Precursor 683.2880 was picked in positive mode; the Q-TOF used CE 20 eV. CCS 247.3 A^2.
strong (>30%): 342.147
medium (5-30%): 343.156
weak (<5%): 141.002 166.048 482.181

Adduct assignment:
[2M+H]+
Which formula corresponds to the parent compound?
C15H23N3O4S
Write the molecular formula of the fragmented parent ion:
C30H47N6O8S2+
